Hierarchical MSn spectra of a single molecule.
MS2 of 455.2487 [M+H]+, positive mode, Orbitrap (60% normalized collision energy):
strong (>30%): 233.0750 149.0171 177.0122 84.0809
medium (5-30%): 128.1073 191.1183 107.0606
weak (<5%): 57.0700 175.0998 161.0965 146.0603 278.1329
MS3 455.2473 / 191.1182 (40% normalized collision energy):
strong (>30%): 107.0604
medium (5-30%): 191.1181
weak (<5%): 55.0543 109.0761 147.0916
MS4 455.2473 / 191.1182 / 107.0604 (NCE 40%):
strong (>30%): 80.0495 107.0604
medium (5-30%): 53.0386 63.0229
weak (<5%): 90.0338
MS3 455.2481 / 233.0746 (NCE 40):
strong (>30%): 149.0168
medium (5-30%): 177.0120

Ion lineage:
C25H35N4O2S+, minus C14H20N2OS gives C11H15N2O+, minus C5H8O gives C6H7N2+
C25H35N4O2S+, minus C13H22N2O gives C12H13N2OS+
{"formula": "C25H34N4O2S", "class": "Benzene and substituted derivatives / N-phenylthioureas", "smiles": "CN(C)CCCCC(=O)Nc1ccc(NC(=S)NC(=O)c2ccc(C(C)(C)C)cc2)cc1", "name": "Tenovin-6"}
